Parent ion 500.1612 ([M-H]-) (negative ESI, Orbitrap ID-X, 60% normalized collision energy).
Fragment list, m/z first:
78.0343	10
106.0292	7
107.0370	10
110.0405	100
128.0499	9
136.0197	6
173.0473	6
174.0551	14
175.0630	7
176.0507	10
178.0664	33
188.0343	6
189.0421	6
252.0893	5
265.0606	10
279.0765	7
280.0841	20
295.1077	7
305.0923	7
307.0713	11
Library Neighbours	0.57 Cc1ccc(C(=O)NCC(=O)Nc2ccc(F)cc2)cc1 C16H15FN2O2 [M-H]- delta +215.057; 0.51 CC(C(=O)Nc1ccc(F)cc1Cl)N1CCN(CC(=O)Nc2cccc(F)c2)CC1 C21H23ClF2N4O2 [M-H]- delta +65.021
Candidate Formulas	C23H33ClFN3O2S2 (-0.4 ppm), C23H27N5O6S (+0.5 ppm), C28H24FN3O5 (-3.0 ppm), C23H30ClF2N3O3S (+4.0 ppm); 182 CHNOPSFCl formulas within 5 ppm
Formula	C28H24FN3O5
Class	Ethers
Groups	amide, methoxy, benzene ring, pyridine, aryl fluoride
Smiles	COc1cc2nccc(Oc3ccc(NC(=O)C4(C(=O)Nc5ccc(F)cc5)CC4)cc3)c2cc1OC
Name	Cabozantinib
